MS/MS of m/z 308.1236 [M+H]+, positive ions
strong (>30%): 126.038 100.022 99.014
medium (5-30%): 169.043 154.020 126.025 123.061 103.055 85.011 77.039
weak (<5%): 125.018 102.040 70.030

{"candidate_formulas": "C13H23FNO2PS (-2.6 ppm), C15H18FN3OS (+2.8 ppm), C9H20F3N3O3S (-4.6 ppm), C12H16F3N3O3 (+6.3 ppm), C10H21N5O2S2 (+8.7 ppm); 37 CHNOPSFCl formulas within 10 ppm", "formula": "C15H18FN3OS", "fragments": "169.043 C7H9N2OS+, 126.038 C6H8NS+, 126.025 C5H6N2S+, 123.061 C8H8F+, 103.055 C8H7+, 100.022 C4H6NS+, 99.014 C4H5NS+, 77.039 C6H5+", "smiles": "Cc1ncc(C(C)NC(=O)NC(C)c2ccc(F)cc2)s1", "name": "1-[(1R)-1-(4-fluorophenyl)ethyl]-3-[1-(2-methyl-1,3-thiazol-5-yl)ethyl]urea", "instrument": "Bruker timsTOF Pro 2", "collision_energy": "60 eV", "ccs": "171.5"}
